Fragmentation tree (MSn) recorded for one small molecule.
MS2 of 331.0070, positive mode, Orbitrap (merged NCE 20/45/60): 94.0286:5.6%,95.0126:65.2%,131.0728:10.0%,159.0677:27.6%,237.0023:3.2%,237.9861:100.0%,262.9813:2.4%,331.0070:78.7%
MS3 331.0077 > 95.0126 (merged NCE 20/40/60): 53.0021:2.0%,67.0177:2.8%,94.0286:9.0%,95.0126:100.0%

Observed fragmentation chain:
C15H12BrN2O2+ -(C10H9BrN2)-> C5H3O2+
1. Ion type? [M+H]+
2. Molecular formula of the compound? C15H11BrN2O2
3. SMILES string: Cc1cc(NC(=O)c2ccco2)c2cc(Br)ccc2n1
